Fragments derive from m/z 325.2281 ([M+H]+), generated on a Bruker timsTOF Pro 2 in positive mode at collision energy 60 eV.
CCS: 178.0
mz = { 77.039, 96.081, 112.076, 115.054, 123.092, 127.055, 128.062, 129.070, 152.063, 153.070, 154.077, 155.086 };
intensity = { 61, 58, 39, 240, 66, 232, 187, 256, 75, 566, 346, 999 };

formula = C21H28N2O
smiles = CC(C)NC(=O)C1CCN(CCc2ccc3ccccc3c2)CC1
name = 1-[2-(naphthalen-2-yl)ethyl]-N-(propan-2-yl)piperidine-4-carboxamide
